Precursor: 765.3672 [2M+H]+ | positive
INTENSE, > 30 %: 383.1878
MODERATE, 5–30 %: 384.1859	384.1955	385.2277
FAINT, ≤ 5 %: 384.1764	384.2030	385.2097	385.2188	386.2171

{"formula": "C24H22N4O", "fragments": "383.1878 C24H23N4O+", "instrument": "Bruker timsTOF Pro 2", "collision_energy": "40 eV", "ccs": "272.3"}
